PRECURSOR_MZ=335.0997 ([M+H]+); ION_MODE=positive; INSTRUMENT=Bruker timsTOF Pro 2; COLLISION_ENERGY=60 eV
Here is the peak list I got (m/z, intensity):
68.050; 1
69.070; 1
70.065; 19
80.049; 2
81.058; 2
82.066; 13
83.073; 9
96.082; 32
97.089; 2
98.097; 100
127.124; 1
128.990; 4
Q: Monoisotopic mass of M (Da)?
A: 334.0918
Q: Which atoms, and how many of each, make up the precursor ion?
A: C14H21ClFN2O2S+
Q: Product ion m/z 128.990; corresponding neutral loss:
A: C8H18N2O2S
Q: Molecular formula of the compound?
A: C14H20ClFN2O2S
Q: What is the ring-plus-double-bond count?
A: 5
Q: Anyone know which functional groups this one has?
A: tertiary amine; sulfonamide; benzene ring; piperidine; aryl fluoride; aryl chloride
Q: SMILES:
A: Fc1cc(Cl)cc(S(=O)(=O)N(CC)C2CCN(C)CC2)c1
